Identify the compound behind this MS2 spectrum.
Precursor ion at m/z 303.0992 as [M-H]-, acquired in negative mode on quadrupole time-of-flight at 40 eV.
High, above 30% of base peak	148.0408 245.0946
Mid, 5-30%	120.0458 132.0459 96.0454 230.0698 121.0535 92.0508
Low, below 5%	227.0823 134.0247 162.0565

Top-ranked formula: C15H16N2O5
Structure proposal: Cc1nc(C)c(C(=O)Nc2ccc(OCC(=O)O)cc2C)o1
